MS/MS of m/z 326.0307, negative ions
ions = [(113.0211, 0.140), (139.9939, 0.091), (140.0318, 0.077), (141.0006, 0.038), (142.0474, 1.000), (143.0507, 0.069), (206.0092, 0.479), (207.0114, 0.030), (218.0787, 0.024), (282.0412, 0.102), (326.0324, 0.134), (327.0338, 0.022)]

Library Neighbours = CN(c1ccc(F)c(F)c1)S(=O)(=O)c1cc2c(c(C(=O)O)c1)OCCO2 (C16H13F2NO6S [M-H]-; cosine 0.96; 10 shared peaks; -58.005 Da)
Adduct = [M-H]-
Formula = C14H11F2NO4S
Smiles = CN(c1ccc(F)c(F)c1)S(=O)(=O)c1cccc(C(=O)O)c1
Instrument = Bruker timsTOF Pro 2
Collision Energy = stepped 20/40/60 eV
Ccs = 169.5
